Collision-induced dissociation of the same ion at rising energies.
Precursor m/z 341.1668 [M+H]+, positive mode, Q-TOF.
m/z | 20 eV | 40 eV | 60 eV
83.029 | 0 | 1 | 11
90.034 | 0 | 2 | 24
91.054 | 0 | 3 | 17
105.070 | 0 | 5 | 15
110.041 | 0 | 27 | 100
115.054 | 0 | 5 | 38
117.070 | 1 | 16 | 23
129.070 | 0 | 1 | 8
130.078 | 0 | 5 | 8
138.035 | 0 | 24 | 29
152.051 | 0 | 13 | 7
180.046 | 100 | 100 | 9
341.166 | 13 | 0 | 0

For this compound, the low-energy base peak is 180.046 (C9H7FNO2+) and the high-energy base peak is 110.041 (C6H5FN+).
- Label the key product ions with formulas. 180.046 C9H7FNO2+, 152.051 C8H7FNO+, 138.035 C7H5FNO+, 117.070 C9H9+, 115.054 C9H7+, 110.041 C6H5FN+, 105.070 C8H9+, 91.054 C7H7+
- From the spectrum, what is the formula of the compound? C20H21FN2O2
- Top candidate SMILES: CC(=O)Nc1cc(C(=O)NCC2(c3ccccc3C)CC2)ccc1F
